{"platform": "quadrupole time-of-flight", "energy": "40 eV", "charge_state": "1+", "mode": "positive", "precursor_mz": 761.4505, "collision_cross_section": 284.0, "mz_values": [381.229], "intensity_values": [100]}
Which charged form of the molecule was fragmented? [2M+H]+. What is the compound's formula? C22H28N4O2. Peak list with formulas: 381.229 C22H29N4O2+.
